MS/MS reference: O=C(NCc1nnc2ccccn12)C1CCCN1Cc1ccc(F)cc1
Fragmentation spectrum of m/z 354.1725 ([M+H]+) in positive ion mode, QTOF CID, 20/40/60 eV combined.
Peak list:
strong (>30%): 109.045 [C7H6F+] 178.103 [C11H13FN+] 354.173 [C19H21FN5O+]
medium (5-30%): 132.056 [C7H6N3+]
weak (<5%): 83.029 120.057
CCS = 177.3
